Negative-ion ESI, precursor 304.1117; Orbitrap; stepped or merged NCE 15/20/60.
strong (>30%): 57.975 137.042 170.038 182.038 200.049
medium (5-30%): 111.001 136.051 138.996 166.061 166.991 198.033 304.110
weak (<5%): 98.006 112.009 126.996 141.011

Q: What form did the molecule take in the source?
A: [M-H]-
Q: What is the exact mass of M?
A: 305.1198
Q: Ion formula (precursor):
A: C15H18N3O2S-
Q: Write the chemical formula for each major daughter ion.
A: 200.049 C7H10N3O2S-; 170.038 C6H8N3OS-; 137.042 C8H9S-
Q: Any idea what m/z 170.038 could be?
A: C6H8N3OS-
Q: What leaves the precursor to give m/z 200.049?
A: C8H8
Q: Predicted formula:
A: C15H19N3O2S
Q: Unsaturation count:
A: 8
Q: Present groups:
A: amide, alcohol, thioether, benzene ring, imidazole
Q: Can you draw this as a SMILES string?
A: c1(C)ccccc1CSc1ncc(CO)n1CC(=O)NC
